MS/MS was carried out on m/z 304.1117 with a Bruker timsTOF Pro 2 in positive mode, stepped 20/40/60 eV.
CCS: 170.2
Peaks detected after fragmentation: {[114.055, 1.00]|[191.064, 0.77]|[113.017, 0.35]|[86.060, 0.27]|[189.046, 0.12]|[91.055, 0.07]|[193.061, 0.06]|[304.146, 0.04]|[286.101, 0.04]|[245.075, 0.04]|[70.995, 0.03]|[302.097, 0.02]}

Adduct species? [M+H]+
Which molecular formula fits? C15H17N3O2S
Annotated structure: CC(=O)N(C)CC(=O)Nc1nc(Cc2ccccc2)cs1
Compound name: N-(4-benzyl-1,3-thiazol-2-yl)-2-(N-methylacetamido)acetamide
